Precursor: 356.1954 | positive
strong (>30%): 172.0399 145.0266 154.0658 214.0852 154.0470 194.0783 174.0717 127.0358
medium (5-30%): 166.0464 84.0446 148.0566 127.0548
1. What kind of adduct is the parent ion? [M+H]+
2. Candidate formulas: C15H34ClN3S2 (-0.4 ppm), C18H24F3N3O (+2.7 ppm), C18H30ClN3S (+9.1 ppm); 41 CHNOPSFCl formulas within 10 ppm
3. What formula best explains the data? C18H24F3N3O
4. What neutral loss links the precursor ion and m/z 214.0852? C7H14N2O
5. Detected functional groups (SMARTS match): aniline nitrogen, urea, benzene ring, pyrrolidine, trifluoromethyl
6. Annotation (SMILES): CC(C)N(C(=O)NC1CCN(c2ccccc2C(F)(F)F)C1)C1CC1
7. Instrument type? Bruker timsTOF Pro 2
8. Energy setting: 60 eV
9. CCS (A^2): 177.4
